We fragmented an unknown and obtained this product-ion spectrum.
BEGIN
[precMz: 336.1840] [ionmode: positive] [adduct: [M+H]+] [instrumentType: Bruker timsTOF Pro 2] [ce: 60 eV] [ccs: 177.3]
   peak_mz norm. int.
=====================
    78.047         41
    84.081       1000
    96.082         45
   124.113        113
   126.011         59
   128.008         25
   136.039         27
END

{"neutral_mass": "335.1764", "formula": "C18H26ClN3O", "rdbe": "7", "name": "N-(4-chlorophenyl)-3-{3-[(pyrrolidin-1-yl)methyl]pyrrolidin-1-yl}propanamide", "smiles": "O=C(CCN1CCC(CN2CCCC2)C1)Nc1ccc(Cl)cc1"}
